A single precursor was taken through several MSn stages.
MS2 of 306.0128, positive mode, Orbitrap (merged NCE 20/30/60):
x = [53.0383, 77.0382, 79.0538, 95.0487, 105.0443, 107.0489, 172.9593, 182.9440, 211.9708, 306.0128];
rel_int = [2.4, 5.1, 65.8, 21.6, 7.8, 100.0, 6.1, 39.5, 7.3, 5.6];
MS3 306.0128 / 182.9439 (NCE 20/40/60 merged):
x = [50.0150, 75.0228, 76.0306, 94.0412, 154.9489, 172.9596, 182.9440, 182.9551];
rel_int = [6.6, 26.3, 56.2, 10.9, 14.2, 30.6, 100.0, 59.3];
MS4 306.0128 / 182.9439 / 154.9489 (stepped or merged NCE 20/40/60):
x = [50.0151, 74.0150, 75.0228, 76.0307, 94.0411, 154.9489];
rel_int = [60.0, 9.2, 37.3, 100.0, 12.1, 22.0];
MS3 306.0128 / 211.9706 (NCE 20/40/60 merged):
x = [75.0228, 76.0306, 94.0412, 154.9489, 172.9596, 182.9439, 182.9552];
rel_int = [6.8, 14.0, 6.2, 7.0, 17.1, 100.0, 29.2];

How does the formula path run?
C14H13BrNO2+, minus C7H9NO gives C7H4BrO+, minus CO gives C6H4Br+
C14H13BrNO2+, minus C6H6O gives C8H7BrNO+
Adduct: [M+H-H2O]+
Formula: C14H14BrNO3
Smiles: c1c(Br)cccc1C(=O)NCCC(O)c1ccoc1
